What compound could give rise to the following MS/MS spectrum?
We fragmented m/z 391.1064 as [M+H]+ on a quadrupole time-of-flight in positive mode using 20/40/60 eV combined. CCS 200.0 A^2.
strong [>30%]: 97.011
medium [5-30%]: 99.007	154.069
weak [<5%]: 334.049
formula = C18H19FN4OS2
smiles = CCN(Cc1cccs1)Cc1nnc(C(=O)NCc2ccc(F)cc2)s1
name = 5-({ethyl[(thiophen-2-yl)methyl]amino}methyl)-N-[(4-fluorophenyl)methyl]-1,3,4-thiadiazole-2-carboxamide
